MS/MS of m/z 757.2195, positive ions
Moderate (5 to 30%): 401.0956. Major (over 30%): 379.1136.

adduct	[2M+H]+
formula	C16H13F3N6O2
instrument	Bruker timsTOF Pro 2
collision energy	20 eV
ccs	263.4
